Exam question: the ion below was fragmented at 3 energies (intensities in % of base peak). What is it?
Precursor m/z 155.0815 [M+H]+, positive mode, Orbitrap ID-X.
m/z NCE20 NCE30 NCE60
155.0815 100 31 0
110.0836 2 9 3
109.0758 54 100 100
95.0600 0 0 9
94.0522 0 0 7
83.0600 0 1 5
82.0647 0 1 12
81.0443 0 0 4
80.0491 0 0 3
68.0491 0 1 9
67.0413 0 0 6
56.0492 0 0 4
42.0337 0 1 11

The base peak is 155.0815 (C7H11N2O2+) when the collision energy is low and 109.0758 (C6H9N2+) when it is high.
Q: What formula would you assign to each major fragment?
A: 109.0758 C6H9N2+
Q: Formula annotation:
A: C7H10N2O2
Q: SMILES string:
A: CC(C(=O)O)c1ccnn1C
Q: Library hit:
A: 2-(1-methyl-1H-pyrazol-5-yl)propanoic acid
